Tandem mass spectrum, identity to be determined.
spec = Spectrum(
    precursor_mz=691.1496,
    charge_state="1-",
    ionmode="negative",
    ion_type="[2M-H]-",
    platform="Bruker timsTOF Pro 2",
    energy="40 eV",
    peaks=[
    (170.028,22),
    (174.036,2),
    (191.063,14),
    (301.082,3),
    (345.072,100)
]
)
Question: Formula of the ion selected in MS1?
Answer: C34H29F2N4O6S2-
Question: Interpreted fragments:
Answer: 301.082 C16H14FN2OS-; 170.028 C7H8NO2S-
Question: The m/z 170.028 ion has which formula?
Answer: C7H8NO2S-
Question: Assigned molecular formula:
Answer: C17H15FN2O3S
Question: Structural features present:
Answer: carboxylic acid, amide, benzene ring, indole, thiophene, aryl fluoride
Question: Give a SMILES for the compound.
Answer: O=C(O)CC(NC(=O)Cc1c[nH]c2cc(F)ccc12)c1cccs1
Question: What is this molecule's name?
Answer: 3-[2-(6-fluoro-1H-indol-3-yl)acetamido]-3-(thiophen-2-yl)propanoic acid
